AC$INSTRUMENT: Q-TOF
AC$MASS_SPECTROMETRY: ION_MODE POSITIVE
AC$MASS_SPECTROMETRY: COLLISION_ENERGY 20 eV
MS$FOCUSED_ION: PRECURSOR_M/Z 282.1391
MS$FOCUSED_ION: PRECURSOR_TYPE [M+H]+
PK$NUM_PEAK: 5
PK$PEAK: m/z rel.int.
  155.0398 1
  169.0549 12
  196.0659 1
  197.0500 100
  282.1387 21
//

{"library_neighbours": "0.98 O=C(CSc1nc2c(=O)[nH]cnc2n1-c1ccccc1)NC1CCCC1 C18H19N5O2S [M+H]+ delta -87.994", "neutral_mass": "281.1310", "candidate_formulas": "C9H20FN5O2S (-1.2 ppm), C12H19N5OS (+2.8 ppm), C10H21FN3O3P (+4.9 ppm), C11H23NO5S (+7.6 ppm), C14H20ClN3O (+8.3 ppm); 18 CHNOPSFCl formulas within 10 ppm", "formula": "C12H19N5OS", "groups": "amide, thioether", "name": "2-{[5-amino-4-(prop-2-en-1-yl)-4H-1,2,4-triazol-3-yl]sulfanyl}-N-(cyclobutylmethyl)acetamide", "smiles": "C(=C)Cn1c(N)nnc1SCC(=O)NCC1CCC1"}
